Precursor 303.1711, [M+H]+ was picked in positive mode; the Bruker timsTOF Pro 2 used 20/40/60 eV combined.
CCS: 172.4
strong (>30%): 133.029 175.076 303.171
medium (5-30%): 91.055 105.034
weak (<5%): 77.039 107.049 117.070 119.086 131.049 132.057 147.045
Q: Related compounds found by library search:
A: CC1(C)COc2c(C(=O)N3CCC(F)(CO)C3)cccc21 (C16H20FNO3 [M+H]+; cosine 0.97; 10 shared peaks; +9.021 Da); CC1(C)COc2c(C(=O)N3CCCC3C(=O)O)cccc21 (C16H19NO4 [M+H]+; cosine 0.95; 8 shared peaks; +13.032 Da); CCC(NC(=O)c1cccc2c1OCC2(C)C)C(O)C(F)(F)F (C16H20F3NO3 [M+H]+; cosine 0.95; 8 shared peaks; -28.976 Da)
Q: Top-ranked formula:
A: C17H22N2O3
Q: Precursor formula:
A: C17H23N2O3+
Q: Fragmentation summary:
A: 175.076 C11H11O2+; 133.029 C8H5O2+; 105.034 C7H5O+; 91.055 C7H7+; 77.039 C6H5+
Q: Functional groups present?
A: amide; benzene ring; pyrrolidine
Q: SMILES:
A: CC1(C)COc2c(C(=O)N3CCC(CC(N)=O)C3)cccc21
